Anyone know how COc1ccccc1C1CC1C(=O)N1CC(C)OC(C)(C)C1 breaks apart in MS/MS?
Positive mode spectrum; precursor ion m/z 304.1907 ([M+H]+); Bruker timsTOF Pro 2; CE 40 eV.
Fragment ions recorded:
91.055 27
107.050 5
112.113 7
115.055 10
117.070 9
119.086 6
127.055 6
130.123 6
131.050 6
132.058 11
143.049 6
144.058 10
147.081 47
157.066 11
160.053 100
175.076 27
